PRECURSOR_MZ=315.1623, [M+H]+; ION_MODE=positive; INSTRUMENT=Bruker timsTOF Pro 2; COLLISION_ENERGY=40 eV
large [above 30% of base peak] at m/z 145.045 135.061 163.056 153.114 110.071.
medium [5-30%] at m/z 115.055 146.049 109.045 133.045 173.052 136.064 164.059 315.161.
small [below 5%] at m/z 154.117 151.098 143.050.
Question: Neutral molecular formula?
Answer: C17H19FN4O
Question: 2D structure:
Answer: CCc1nnc2n1CCN(C(=O)C1CC1c1ccc(F)cc1)C2
